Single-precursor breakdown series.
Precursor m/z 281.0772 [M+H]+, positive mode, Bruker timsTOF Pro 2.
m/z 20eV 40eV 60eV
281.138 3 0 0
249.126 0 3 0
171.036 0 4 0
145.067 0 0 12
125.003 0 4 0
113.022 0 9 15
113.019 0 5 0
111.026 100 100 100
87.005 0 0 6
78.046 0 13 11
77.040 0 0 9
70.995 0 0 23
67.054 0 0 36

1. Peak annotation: 111.026 C6H7S+
2. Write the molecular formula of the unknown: C13H16N2OS2
3. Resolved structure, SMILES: Cc1ccsc1CNC(=O)NCc1sccc1C
